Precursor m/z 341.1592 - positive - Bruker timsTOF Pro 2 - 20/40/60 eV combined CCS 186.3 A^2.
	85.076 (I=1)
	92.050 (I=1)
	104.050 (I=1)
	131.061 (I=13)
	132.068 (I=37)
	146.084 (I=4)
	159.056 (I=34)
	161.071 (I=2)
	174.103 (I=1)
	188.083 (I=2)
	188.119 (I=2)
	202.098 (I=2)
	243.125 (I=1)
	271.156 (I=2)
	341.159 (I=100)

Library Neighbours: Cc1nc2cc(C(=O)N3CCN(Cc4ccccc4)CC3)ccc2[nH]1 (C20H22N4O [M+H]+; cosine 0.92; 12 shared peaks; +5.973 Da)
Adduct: [M+H]+
Formula: C16H19F3N4O
Groups: amide, tertiary amine, benzene ring, piperazine, imidazole, trifluoromethyl
Name: 1-methyl-5-[4-(1,1,1-trifluoropropan-2-yl)piperazine-1-carbonyl]-1H-1,3-benzodiazole
Smiles: CC(N1CCN(C(=O)c2ccc3c(c2)ncn3C)CC1)C(F)(F)F
